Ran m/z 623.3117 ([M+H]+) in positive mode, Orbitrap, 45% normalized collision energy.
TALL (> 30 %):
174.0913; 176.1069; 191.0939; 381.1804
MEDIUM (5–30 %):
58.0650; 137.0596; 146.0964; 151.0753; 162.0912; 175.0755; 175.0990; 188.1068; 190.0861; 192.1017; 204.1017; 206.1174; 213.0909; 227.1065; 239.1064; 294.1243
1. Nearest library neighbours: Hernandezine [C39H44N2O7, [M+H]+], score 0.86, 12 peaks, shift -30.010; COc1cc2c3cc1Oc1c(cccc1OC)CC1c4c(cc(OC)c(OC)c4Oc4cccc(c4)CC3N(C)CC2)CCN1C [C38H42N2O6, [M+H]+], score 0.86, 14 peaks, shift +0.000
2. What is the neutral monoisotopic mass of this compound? 622.3043
3. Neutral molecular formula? C38H42N2O6
4. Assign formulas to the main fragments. 58.0650 C3H8N+
5. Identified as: tetrandrine
6. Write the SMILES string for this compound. COc1ccc2cc1Oc1ccc(cc1)CC1c3cc(c(OC)cc3CCN1C)Oc1c(OC)c(OC)cc3c1C(C2)N(C)CC3
7. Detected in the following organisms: Stephania cephalantha, Stephania tetrandra, Triclisia patens, Isopyrum thalictroides, among others
